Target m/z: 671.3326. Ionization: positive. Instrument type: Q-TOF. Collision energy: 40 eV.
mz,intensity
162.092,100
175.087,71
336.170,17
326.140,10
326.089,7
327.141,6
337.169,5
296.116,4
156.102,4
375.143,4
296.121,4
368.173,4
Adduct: [2M+H]+
Neutral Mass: 335.1634
Formula: C20H21N3O2
Fragments: 336.170 C20H22N3O2+, 175.087 C10H11N2O+, 162.092 C10H12NO+
Groups: amide; secondary amine; benzene ring
Smiles: CC(=O)Nc1cccc(C(C)NCc2cc(-c3ccccc3)on2)c1
